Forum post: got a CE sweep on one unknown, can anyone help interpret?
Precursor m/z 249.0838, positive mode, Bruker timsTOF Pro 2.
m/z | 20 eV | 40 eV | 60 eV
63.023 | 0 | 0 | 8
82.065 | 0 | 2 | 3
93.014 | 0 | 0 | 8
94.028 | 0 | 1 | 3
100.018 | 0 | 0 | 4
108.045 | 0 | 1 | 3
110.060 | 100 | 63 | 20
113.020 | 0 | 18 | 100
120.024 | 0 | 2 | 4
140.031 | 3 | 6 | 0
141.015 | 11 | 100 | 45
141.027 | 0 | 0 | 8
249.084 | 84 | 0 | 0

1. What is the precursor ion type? [M+H]+
2. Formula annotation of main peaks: 141.015 C7H3F2O+; 113.020 C6H3F2+
3. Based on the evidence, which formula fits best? C13H10F2N2O
4. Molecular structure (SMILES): Cc1cnccc1NC(=O)c1c(F)cccc1F
